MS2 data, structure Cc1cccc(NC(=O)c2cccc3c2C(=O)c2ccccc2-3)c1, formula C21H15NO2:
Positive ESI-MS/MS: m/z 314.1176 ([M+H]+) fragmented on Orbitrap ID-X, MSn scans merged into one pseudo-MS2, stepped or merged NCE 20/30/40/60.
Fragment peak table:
151.0541	100
207.0441	85
179.0492	31
150.0463	27
169.0648	21
197.0597	10
77.0385	8
296.1073	6
